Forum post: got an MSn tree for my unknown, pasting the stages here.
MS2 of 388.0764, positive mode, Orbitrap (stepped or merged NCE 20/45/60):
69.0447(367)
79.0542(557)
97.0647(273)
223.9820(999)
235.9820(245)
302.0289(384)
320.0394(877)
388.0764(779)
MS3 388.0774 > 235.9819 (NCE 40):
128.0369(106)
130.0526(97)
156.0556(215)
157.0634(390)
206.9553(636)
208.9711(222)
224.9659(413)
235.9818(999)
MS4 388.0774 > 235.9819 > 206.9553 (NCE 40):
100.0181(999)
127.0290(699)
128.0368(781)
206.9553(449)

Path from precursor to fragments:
C17H19BrN5O+ -(C8H12N2O)-> C9H7BrN3+ -(CH3N)-> C8H4BrN2+
Q: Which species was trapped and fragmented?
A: [M+H]+
Q: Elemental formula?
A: C17H18BrN5O
Q: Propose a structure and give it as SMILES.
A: OC1CC(Cn2ccnc2)CC1Nc1nccc2c(Br)cncc12
